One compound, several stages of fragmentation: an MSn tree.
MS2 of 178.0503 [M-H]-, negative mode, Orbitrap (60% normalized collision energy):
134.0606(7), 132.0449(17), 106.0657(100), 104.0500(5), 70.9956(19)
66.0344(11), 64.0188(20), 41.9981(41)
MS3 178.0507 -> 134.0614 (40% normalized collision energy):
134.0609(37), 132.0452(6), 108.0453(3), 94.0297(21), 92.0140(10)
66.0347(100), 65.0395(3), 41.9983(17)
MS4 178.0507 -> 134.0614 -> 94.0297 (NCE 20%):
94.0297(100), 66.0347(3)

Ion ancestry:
C9H8NO3- -(CO2)-> C8H8NO- -(C3H4)-> C5H4NO-
1. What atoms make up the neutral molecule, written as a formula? C9H9NO3
2. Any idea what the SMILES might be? O=C(O)c1cc(C2CC2)[nH]c(=O)c1
